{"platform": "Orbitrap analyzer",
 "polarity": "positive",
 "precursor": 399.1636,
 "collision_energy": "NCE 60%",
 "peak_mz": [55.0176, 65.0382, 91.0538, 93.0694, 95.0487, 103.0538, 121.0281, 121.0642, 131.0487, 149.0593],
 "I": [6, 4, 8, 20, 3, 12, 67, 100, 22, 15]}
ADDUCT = [M+H]+
FORMULA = C18H21F3N4O3
SMILES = CCOc1ccccc1C(=O)N1CCC(n2nc(C(F)(F)F)n(C)c2=O)CC1
